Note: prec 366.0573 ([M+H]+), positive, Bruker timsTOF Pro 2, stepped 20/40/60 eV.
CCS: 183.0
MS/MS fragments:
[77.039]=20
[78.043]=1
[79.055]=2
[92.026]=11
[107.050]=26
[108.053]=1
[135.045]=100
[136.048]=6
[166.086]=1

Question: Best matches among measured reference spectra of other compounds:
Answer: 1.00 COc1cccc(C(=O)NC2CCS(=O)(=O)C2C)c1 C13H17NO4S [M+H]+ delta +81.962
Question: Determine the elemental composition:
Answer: C17H16ClNO4S
Question: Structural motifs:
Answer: amide, sulfone, methoxy, benzene ring, aryl chloride
Question: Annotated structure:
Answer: COc1cccc(C(=O)N(C)C2CS(=O)(=O)c3ccc(Cl)cc32)c1
